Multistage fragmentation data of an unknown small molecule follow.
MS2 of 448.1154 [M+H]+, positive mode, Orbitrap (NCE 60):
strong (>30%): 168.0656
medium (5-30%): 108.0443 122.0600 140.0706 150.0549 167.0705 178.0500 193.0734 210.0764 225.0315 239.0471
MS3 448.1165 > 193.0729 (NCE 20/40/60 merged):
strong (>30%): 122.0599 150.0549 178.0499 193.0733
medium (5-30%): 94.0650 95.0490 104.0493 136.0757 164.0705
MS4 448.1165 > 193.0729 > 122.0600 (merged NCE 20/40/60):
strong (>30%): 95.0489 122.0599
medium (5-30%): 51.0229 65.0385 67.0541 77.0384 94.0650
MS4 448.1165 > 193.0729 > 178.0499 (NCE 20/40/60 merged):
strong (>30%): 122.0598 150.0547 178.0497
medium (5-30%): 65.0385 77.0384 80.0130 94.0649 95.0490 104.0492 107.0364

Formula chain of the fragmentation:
C22H23ClNO7+ -(C12H12ClO4)-> C10H11NO3+ -(C3H3O2)-> C7H8NO+
C22H23ClNO7+ -(C12H12ClO4)-> C10H11NO3+ -(CH3)-> C9H8NO3+
Give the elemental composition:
C22H22ClNO7
Structure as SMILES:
COc1cc(NC(=O)COc2cc3oc(=O)c(C)c(C)c3cc2Cl)cc(OC)c1OC
